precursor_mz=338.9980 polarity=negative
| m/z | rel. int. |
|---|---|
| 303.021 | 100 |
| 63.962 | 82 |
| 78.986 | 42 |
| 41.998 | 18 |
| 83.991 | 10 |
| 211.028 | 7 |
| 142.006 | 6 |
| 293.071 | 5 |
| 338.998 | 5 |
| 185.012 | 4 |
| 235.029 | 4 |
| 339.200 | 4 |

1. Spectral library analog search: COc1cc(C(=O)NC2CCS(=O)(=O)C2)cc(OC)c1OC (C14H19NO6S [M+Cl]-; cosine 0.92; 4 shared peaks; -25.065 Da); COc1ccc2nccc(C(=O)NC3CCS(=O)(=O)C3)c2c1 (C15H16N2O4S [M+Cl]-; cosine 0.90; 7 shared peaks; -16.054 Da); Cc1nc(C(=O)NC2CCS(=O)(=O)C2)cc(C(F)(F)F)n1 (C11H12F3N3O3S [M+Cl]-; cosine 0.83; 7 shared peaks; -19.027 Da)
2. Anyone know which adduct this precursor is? [M+Cl]-
3. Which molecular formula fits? C11H13ClN2O4S
4. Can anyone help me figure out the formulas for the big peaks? 303.021 C11H12ClN2O4S-; 78.986 CH3O2S-; 63.962 O2S-
5. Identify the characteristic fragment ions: 41.998 = cyanate
6. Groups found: amide, sulfone, methoxy, pyridine, aryl chloride
7. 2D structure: COc1ncc(C(=O)NC2CCS(=O)(=O)C2)cc1Cl
8. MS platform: Orbitrap ID-X, MSn scans merged into one pseudo-MS2
9. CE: stepped or merged NCE 15/20/40/60
